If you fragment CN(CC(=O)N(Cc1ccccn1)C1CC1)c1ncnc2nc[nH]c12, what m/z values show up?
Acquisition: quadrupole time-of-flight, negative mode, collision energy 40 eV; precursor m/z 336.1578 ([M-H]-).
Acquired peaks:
(117.021 146)
(118.028 255)
(133.042 64)
(145.037 128)
(145.041 170)
(146.048 52)
(147.055 48)
(148.061 58)
(148.066 55)
(160.062 1000)
(173.035 218)
(188.056 98)
